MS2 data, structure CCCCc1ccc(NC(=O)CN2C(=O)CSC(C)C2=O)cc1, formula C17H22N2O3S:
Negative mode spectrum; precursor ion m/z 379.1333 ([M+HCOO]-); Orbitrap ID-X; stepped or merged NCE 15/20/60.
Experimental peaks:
41.9980,7.4 = CNO-
109.0162,4.3 = C5H3NO2-
110.0240,22.6 = C5H4NO2-
124.0396,18.6 = C6H6NO2-
203.1180,4.6 = C12H15N2O-
231.1134,7.0 = C13H15N2O2-
299.1400,34.6
333.1279,100.0
